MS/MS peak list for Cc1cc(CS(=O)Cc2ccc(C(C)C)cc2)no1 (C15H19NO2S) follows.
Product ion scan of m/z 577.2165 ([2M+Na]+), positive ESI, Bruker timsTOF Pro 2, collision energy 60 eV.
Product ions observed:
M/Z:
83.0863,112.1131,126.1284,167.0015,204.0596,206.0580
Intensity:
0.02,0.25,0.20,1.00,0.04,0.04
label:
-,-,-,C5H6NNaO2S+,-,-
Collision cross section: 246.7
